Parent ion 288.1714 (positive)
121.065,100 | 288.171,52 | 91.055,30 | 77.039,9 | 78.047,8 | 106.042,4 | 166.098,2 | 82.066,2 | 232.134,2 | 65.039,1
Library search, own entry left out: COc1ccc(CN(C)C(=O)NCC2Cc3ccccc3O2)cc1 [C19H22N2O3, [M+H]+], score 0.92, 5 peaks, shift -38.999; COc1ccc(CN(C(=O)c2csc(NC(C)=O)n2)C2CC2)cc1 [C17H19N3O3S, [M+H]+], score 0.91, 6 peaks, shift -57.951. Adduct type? [M+H-H2O]+. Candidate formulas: C16H23N3O3 (+2.4 ppm), C11H24ClN7O (+5.2 ppm), C9H20FN9O2 (+7.5 ppm), C13H27N3O3S (-8.6 ppm); 15 CHNOPSFCl formulas within 10 ppm. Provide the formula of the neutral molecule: C16H23N3O3. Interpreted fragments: 121.065 C8H9O+, 91.055 C7H7+, 77.039 C6H5+. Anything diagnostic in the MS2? 91.055 = benzyl/tropylium; 77.039 = phenyl. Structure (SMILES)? CNC(=O)c1cccc(CCNC(=O)C2NCCOC2C)c1. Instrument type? Bruker timsTOF Pro 2. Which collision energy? 20/40/60 eV combined. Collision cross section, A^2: 167.2.
